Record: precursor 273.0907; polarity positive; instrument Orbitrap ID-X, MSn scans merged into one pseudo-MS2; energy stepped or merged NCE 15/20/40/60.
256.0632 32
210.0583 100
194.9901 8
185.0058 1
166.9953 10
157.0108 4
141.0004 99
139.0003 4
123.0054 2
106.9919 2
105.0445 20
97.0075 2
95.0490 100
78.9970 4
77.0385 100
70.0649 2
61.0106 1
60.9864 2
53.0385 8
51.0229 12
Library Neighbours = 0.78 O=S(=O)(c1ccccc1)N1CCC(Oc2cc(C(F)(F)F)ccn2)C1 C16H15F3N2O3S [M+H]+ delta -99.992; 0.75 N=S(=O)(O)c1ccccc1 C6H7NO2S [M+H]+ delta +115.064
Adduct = [M+NH4]+
Candidate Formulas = C11H13NO4S (+1.4 ppm), C10H11FN3O2P (-1.6 ppm), C11H11ClFN3O (-2.3 ppm); 11 CHNOPSFCl formulas within 5 ppm
Formula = C11H13NO4S
Diagnostic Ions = 77.0385 = phenyl, 70.0649 = pyrrolinium (proline/pyrrolidine immonium)
Groups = carboxylic acid, sulfonamide, benzene ring, pyrrolidine
Smiles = O=C(O)C1CCCN1S(=O)(=O)c1ccccc1
